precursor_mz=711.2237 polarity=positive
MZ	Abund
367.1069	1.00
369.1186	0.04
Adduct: [2M+Na]+
Neutral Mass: 344.1172
Formula: C18H17FN2O4
Instrument: Bruker timsTOF Pro 2
Collision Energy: 40 eV
Ccs: 250.5
